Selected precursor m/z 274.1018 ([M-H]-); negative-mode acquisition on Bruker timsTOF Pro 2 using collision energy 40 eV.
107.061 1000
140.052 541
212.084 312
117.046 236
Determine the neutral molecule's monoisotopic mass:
275.1092
Candidate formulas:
C14H17N3OS (-0.6 ppm), C16H18ClNO (+5.0 ppm), C6H16ClF2N7O (+6.5 ppm); 25 CHNOPSFCl formulas within 10 ppm
Write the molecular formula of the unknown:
C14H17N3OS
Write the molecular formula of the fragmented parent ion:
C14H16N3OS-
Give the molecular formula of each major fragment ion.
140.052 C7H10NS-; 117.046 C7H5N2-; 107.061 C6H7N2-
What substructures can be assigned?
amide; thiophene; pyrazole
Structure, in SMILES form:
CCN(Cc1cccs1)C(=O)c1cc(C2CC2)[nH]n1
Exam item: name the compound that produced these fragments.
5-cyclopropyl-N-ethyl-N-[(thiophen-2-yl)methyl]-1H-pyrazole-3-carboxamide
